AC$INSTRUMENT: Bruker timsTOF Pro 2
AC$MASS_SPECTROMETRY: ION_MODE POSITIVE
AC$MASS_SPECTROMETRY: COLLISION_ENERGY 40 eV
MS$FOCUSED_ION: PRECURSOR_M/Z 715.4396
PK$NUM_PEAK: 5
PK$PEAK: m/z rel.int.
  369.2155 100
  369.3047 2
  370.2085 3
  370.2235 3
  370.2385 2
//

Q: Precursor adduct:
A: [2M+Na]+
Q: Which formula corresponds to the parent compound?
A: C20H30N2O3
Q: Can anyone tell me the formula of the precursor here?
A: C40H60N4NaO6+
Q: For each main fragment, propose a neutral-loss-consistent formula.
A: 369.2155 C20H30N2NaO3+
